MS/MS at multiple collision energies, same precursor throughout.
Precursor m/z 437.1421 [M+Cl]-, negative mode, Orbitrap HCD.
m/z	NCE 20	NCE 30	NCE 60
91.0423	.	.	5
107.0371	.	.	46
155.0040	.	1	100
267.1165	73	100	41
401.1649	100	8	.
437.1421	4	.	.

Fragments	401.1649 C20H25N4O3S-, 267.1165 C13H19N2O2S-
Formula	C20H26N4O3S
Smiles	CC1CC(C)CN(S(=O)(=O)c2ccc(NC(=O)NCc3cccnc3)cc2)C1
